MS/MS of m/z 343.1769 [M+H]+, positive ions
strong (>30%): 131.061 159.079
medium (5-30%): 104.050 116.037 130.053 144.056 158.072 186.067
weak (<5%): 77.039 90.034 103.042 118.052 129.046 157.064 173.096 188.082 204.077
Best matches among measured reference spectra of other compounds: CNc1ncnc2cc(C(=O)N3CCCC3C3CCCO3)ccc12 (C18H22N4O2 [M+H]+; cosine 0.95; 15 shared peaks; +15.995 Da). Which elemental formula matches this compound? C18H22N4O3. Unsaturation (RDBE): 10. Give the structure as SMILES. CNc1ncnc2cc(C(=O)N3CCOCC3C3CCCO3)ccc12. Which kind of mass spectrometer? Bruker timsTOF Pro 2. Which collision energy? 60 eV. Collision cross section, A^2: 185.7.
